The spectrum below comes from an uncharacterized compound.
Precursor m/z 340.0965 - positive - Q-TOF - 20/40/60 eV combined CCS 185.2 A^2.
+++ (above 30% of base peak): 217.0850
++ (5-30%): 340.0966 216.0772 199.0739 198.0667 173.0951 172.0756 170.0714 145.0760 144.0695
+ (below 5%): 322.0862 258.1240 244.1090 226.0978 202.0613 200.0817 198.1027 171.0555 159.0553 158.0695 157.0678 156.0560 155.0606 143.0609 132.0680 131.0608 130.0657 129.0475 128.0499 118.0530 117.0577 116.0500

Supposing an [M+H]+ ion, M works out to 340.0965 - 1.0073 = 339.0892 Da.
Accurate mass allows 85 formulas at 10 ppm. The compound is C14H17N3O5S (+1.0 ppm, 8 rings plus double bonds).
Proposed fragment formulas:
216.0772 C11H10N3O2+, loss of C3H8O3S
200.0817 C11H10N3O+, loss of C3H8O4S
198.0667 C11H8N3O+, loss of C3H10O4S
171.0555 C10H7N2O+, loss of C4H11NO4S
170.0714 C10H8N3+, loss of C4H10O5S
145.0760 C9H9N2+, loss of C5H9NO5S
144.0695 C9H8N2+, loss of C5H10NO5S
143.0609 C9H7N2+, loss of C5H11NO5S
Annotation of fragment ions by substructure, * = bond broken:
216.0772 *Nc1ccc(-c2nn(C)cc2C(=O)O)cc1
200.0817 *Nc1ccc(-c2nn(C)cc2C(*)=O)cc1
198.0667 *Nc1ccc(-c2nn(C)cc2C(*)=O)cc1
170.0714 *Nc1ccc(-c2nn(C)cc2*)cc1
Output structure COCCS(=O)(=O)Nc1ccc(-c2nn(C)cc2C(=O)O)cc1, formula C14H17N3O5S.
